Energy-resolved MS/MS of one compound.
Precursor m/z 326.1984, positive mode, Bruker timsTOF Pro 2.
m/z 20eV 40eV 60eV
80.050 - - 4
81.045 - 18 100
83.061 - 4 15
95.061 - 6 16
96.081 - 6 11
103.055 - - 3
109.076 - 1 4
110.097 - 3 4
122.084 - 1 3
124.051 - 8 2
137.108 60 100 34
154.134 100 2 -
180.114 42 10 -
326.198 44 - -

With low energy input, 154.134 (C8H16N3+) is the prominent product ion; with high energy input, 81.045 (C4H5N2+) is.
What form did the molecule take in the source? [M+H]+. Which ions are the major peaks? 180.114 C9H14N3O+, 154.134 C8H16N3+, 137.108 C8H13N2+, 95.061 C5H7N2+, 83.061 C4H7N2+, 81.045 C4H5N2+. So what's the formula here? C18H23N5O. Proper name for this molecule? 1-[2-(3-cyanophenyl)ethyl]-3-{[1-(2-methylpropyl)-1H-imidazol-2-yl]methyl}urea. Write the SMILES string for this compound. CC(C)Cn1ccnc1CNC(=O)NCCc1cccc(C#N)c1.
